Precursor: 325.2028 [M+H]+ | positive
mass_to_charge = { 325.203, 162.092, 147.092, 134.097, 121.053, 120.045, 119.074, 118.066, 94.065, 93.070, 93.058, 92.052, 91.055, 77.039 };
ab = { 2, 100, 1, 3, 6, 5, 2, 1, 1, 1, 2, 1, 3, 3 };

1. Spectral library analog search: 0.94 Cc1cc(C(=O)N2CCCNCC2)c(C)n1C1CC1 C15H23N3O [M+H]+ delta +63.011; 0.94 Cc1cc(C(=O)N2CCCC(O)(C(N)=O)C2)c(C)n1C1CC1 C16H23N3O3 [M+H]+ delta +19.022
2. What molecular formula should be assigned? C19H24N4O
3. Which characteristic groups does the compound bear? amide, pyrimidine
4. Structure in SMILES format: Cc1ccnc(C(NC(=O)c2cc(C)n(C3CC3)c2C)C2CC2)n1
5. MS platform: Bruker timsTOF Pro 2
6. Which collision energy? stepped 20/40/60 eV
7. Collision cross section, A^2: 182.8
